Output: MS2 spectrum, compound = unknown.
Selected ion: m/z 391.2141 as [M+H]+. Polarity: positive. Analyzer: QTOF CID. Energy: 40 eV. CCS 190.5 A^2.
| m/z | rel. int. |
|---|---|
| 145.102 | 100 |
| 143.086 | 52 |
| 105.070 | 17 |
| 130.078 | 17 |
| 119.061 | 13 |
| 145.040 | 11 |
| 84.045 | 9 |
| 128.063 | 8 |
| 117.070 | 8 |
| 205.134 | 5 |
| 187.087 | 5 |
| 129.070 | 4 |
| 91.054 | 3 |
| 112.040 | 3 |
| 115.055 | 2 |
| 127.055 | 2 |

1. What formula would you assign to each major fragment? 145.102 C11H13+, 145.040 C8H5N2O+, 143.086 C11H11+, 130.078 C10H10+, 128.063 C10H8+, 119.061 C7H7N2+, 105.070 C8H9+, 84.045 C4H6NO+
2. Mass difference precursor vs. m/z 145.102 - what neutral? C12H14N4O2
3. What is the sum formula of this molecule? C23H26N4O2
4. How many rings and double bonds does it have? 13
5. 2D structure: c1ccccc1-c1noc(C(C)CNC(=O)N2CC(Cc3ccc(C)cc3)C2)n1
6. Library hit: 3-[(4-methylphenyl)methyl]-N-[2-(3-phenyl-1,2,4-oxadiazol-5-yl)propyl]azetidine-1-carboxamide
